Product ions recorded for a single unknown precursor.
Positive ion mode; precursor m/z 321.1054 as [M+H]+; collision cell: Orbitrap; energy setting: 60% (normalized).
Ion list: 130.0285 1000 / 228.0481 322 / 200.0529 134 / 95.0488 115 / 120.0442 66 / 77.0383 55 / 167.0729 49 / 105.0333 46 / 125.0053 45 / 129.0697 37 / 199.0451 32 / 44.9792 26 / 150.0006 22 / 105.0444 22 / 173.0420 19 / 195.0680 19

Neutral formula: C19H16N2OS. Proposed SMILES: Cc1ccc(C2Nc3ccccc3C(=O)N2c2ccccc2)s1.
